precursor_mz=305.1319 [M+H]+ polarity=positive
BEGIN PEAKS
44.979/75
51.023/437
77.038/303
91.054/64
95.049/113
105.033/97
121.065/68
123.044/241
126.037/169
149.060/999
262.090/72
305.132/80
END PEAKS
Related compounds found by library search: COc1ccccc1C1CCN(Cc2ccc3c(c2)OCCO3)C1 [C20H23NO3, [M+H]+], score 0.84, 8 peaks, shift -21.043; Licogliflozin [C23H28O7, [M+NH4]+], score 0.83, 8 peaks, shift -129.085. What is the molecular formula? C16H20N2O2S. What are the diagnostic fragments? 91.054 = benzyl/tropylium, 77.038 = phenyl. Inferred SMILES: Cc1nc(C)c(CN(C)Cc2ccc3c(c2)OCCO3)s1. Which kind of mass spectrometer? Orbitrap ID-X, MSn scans merged into one pseudo-MS2. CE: NCE 15/20/30/40/60 merged.
